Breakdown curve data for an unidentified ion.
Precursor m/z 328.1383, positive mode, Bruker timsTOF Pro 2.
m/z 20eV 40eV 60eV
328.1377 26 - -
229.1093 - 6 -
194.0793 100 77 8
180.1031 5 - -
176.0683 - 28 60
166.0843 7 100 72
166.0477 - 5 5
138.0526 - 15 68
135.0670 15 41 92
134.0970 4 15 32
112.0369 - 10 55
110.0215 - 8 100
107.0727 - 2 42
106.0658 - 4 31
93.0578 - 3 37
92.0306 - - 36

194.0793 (C8H11F3NO+) rules the low-energy spectrum, and 110.0215 (C3H3F3N+) rules the high-energy one.
1. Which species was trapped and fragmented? [M+H]+
2. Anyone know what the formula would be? C14H16F3N5O
3. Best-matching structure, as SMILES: C1(C(=O)Nc2ccnc3ccnn23)CCN(CC(F)(F)F)CC1
4. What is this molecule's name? N-{pyrazolo[1,5-a]pyrimidin-7-yl}-1-(2,2,2-trifluoroethyl)piperidine-4-carboxamide
